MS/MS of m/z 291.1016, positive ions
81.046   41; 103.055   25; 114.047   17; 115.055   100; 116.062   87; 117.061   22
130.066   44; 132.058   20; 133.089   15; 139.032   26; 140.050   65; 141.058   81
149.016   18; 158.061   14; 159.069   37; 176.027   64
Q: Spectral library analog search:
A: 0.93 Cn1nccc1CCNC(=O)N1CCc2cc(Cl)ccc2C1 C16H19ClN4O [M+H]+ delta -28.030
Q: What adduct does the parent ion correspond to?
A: [M+H]+
Q: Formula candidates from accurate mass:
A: C11H15F5O3 (+0.6 ppm), C14H15ClN4O (+3.0 ppm), C13H15N4O2P (+3.7 ppm), C16H15FO4 (-3.8 ppm), C9H21ClFN2O3P (-6.6 ppm); 46 CHNOPSFCl formulas within 10 ppm
Q: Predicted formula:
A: C14H15ClN4O
Q: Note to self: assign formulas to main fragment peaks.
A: 176.027 C10H7ClN+; 141.058 C10H7N+; 140.050 C10H6N+; 139.032 C8H8Cl+; 130.066 C9H8N+; 116.062 C9H8+; 115.055 C9H7+; 81.046 C4H5N2+
Q: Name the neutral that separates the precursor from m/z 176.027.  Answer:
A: C4H9N3O
Q: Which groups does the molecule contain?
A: urea, benzene ring, pyrazole, aryl chloride
Q: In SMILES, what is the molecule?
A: O=C(NCc1cc[nH]n1)N1CCc2cc(Cl)ccc2C1
Q: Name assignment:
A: 6-chloro-N-[(1H-pyrazol-3-yl)methyl]-1,2,3,4-tetrahydroisoquinoline-2-carboxamide
Q: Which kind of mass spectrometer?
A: Bruker timsTOF Pro 2
Q: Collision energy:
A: 60 eV
Q: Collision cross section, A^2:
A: 169.0
